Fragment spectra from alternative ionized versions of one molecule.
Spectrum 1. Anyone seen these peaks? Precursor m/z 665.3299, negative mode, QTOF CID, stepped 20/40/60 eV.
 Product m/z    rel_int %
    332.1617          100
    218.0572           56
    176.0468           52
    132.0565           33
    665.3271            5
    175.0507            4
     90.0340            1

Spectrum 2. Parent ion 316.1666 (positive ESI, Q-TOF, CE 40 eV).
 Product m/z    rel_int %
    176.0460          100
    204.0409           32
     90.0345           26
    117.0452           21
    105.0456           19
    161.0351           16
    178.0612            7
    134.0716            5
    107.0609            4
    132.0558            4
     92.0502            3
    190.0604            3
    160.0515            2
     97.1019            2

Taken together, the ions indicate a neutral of 333.1686 from 665.3299 as [2M-H]-, 333.1699 from 316.1666 as [M+H-H2O]+.
formula	C17H23N3O4
fragments	from the [2M-H]- precursor, 332.1617 C17H22N3O4-; 218.0572 C10H8N3O3-; 176.0468 C8H6N3O2-; 132.0565 C7H6N3-
smiles	CCCC(O)(CCC)CC(=O)Nc1cccc(-c2noc(=O)[nH]2)c1
